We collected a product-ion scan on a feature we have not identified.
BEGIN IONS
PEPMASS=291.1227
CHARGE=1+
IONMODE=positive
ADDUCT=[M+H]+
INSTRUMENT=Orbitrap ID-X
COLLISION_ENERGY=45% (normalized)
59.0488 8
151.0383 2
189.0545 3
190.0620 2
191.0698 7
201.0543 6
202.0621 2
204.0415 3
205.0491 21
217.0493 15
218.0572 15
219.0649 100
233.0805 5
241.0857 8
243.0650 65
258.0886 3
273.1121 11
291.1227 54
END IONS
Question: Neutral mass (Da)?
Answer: 290.1154
Question: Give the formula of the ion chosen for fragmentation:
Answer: C16H19O5+
Question: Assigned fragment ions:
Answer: 243.0650 C14H11O4+, 219.0649 C12H11O4+, 205.0491 C11H9O4+
Question: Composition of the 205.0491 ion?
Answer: C11H9O4+
Question: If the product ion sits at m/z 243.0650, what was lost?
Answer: C2H8O
Question: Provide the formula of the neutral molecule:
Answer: C16H18O5
Question: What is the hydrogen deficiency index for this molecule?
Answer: 8
Question: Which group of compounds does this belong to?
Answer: Organoheterocyclic compounds > Benzopyrans
Question: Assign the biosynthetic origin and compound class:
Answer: Polyketides; Chromanes; Chromones
Question: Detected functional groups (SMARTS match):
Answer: alcohol, methoxy, benzene ring
Question: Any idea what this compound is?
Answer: 5-O-Methylvisamminol
Question: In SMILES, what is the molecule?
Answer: OC(C)(C)C1Cc2c(cc3oc(C)cc(=O)c3c2OC)O1
